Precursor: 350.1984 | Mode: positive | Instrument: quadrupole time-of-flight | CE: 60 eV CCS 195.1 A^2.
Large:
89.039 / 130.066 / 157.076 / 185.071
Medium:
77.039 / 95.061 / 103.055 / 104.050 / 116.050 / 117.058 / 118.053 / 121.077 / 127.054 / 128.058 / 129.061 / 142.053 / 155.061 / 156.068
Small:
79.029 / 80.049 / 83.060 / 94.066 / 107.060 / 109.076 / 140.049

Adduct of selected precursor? [M+H]+. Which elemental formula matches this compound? C20H23N5O. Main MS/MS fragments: 185.071 C11H9N2O+, 157.076 C10H9N2+, 130.066 C9H8N+. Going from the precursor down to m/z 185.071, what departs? C9H15N3. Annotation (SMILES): Cc1cc(C(=O)N2CCC(c3c[nH]nc3C)CC2)ccc1-n1cccn1. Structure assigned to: 4-(3-methyl-1H-pyrazol-4-yl)-1-[3-methyl-4-(1H-pyrazol-1-yl)benzoyl]piperidine.
